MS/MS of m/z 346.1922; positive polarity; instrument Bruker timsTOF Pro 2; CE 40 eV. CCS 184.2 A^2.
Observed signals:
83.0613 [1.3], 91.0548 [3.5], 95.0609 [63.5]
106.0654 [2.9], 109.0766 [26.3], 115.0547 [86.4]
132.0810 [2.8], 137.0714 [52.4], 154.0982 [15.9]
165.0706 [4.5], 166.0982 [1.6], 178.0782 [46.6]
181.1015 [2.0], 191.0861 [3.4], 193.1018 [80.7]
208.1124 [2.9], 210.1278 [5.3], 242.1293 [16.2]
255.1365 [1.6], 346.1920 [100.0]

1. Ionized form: [M+H]+
2. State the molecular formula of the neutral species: C22H23N3O
3. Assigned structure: Cn1cncc1CCC(=O)N1Cc2ccccc2CC1c1ccccc1
4. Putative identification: 3-(1-methyl-1H-imidazol-5-yl)-1-(3-phenyl-1,2,3,4-tetrahydroisoquinolin-2-yl)propan-1-one
